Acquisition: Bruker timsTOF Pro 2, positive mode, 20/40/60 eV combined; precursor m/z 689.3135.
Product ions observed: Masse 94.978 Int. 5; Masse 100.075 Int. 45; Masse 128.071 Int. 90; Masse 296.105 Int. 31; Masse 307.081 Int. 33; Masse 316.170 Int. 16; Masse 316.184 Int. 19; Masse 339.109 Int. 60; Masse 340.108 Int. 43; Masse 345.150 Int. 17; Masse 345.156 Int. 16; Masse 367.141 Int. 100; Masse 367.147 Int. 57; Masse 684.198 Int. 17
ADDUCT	[2M+H]+
FORMULA	C19H21FN2O3
SMILES	CC(=O)NC(C)(C)C(=O)Nc1cccc(COc2cccc(F)c2)c1
